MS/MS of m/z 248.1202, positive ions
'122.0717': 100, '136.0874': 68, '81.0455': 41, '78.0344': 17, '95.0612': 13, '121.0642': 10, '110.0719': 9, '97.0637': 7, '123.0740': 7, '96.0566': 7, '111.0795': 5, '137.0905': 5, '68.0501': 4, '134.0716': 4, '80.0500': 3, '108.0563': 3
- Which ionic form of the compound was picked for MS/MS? [M+H]+
- Possible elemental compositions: C11H19FNO2P (-3.3 ppm), C13H14FN3O (+3.4 ppm), C16H13N3 (+8.0 ppm); 11 CHNOPSFCl formulas within 10 ppm
- So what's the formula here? C13H14FN3O
- Main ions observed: 136.0874 C7H10N3+; 134.0716 C7H8N3+; 122.0717 C6H8N3+
- Substance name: 3-cyclopropyl-5-[(3-fluorophenoxy)methyl]-4-methyl-4H-1,2,4-triazole
- Candidate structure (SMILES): Cn1c(COc2cccc(F)c2)nnc1C1CC1
- Which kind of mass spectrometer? Bruker timsTOF Pro 2
- Energy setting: 60 eV
- Collision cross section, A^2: 158.7
